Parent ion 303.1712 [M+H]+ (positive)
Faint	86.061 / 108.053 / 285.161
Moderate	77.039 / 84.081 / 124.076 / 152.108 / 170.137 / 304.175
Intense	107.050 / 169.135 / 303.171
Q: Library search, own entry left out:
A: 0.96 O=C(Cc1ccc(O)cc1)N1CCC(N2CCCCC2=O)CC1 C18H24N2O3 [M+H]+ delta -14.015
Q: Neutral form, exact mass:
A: 302.1630
Q: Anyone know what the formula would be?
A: C17H22N2O3
Q: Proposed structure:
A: O=C(Cc1ccc(O)cc1)N1CCC(N2CCCC2=O)CC1
Q: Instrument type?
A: Bruker timsTOF Pro 2
Q: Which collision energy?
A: stepped 20/40/60 eV
Q: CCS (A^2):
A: 171.5
